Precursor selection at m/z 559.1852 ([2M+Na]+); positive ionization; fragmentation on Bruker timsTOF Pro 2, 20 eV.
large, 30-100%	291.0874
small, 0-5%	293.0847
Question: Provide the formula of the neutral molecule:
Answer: C13H17ClN2O2
